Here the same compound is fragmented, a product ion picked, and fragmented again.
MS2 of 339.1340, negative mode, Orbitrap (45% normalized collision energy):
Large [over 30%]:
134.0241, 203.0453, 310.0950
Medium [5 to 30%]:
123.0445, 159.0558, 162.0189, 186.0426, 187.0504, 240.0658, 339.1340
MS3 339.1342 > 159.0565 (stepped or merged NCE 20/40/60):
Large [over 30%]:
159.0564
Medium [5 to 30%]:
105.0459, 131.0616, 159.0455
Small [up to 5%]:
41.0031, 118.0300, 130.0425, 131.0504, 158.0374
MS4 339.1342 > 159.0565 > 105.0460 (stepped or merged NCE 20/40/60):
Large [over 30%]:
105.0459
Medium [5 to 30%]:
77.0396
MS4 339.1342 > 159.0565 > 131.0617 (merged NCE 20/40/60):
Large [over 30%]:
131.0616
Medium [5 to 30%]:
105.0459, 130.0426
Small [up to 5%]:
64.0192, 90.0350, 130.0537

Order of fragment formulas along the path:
C19H19N2O4- -(C10H12O3)-> C9H7N2O- -(C3H2O)-> C6H5N2-
C19H19N2O4- -(C10H12O3)-> C9H7N2O- -(CO)-> C8H7N2-
- Determine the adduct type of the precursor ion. [M-H]-
- Neutral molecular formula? C19H20N2O4
- Which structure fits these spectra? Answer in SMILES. CCOc1ccc(-c2n[nH]c(C)c2Oc2cccc(OC)c2)c(O)c1
